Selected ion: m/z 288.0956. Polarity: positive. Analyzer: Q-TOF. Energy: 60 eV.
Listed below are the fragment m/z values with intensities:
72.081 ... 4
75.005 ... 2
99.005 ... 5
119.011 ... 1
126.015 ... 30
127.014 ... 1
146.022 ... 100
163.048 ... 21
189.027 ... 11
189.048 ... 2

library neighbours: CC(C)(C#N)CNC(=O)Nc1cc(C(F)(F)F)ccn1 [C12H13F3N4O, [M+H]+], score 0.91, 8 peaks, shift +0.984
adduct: [M+H-NH3]+
candidate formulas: C12H15F3N4O2 (+0.5 ppm), C13H19F2N2O2P (-1.1 ppm), C8H11F3N10 (+9.4 ppm); 43 CHNOPSFCl formulas within 10 ppm
formula: C12H15F3N4O2
fragments: 163.048 C6H6F3N2+; 146.022 C6H3F3N+; 126.015 C6H2F2N+
groups: amide; urea; pyridine; trifluoromethyl
smiles: CC(C)(CNC(=O)Nc1cc(C(F)(F)F)ccn1)C(N)=O
name: 2,2-dimethyl-3-({[4-(trifluoromethyl)pyridin-2-yl]carbamoyl}amino)propanamide
